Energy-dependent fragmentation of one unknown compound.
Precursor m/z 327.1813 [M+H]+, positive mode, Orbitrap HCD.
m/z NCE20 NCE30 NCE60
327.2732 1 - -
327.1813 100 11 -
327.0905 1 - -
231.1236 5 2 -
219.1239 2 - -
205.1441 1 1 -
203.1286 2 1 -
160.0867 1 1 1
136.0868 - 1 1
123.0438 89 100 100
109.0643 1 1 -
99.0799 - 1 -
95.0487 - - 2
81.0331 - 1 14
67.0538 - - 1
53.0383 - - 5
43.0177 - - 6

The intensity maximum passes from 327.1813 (C18H23N4O2+) at low energy to 123.0438 (C7H7O2+) at high energy.
- MolecularFormula: C18H22N4O2
- Annotation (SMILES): Cc1ccnc(N2CC3CN(C(=O)c4cc(C)oc4C)CC3C2)n1
